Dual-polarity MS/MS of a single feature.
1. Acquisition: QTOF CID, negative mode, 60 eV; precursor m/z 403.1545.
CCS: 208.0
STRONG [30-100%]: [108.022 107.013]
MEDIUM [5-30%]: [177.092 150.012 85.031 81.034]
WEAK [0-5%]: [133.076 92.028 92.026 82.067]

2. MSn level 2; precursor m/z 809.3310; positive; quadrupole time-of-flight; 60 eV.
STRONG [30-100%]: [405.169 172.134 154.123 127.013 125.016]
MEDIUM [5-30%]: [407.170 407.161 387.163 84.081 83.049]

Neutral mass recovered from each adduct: 404.1618 from 403.1545 as [M-H]-; 404.1619 from 809.3310 as [2M+H]+.
1. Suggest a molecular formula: C20H25ClN4O3
2. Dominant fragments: from the [2M+H]+ precursor, 405.169 C20H26ClN4O3+, 172.134 C9H18NO2+, 154.123 C9H16NO+, 125.016 C7H6Cl+, 84.081 C5H10N+
3. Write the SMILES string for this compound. CC1(C)CN(C(=O)Nc2cnn(Cc3ccc(Cl)cc3)c2)CC2(CCOC2)O1
